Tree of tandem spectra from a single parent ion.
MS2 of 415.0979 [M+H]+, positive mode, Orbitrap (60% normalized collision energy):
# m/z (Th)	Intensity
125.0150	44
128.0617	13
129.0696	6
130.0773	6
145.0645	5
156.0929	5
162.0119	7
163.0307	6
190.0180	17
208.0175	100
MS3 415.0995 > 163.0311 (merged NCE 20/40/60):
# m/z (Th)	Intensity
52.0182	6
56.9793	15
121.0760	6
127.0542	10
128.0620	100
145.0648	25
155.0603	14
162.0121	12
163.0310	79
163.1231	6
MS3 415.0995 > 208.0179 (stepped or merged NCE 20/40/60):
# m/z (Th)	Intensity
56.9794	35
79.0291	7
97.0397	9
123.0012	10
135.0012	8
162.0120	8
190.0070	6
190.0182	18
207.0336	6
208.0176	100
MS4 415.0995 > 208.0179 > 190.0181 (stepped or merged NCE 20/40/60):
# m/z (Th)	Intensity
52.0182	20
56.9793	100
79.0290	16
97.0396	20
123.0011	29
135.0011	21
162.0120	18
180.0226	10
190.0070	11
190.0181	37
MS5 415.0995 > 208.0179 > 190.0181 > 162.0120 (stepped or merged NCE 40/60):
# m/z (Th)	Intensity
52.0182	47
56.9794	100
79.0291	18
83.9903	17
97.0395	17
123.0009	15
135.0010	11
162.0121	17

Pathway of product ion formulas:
C20H20ClN4O2S+ -(C10H12N4O2S)-> C10H8Cl+
1. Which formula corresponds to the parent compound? C20H19ClN4O2S
2. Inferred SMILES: O=C(NCC1(c2cccc(Cl)c2)CCOCC1)c1csc(-c2cnccn2)n1
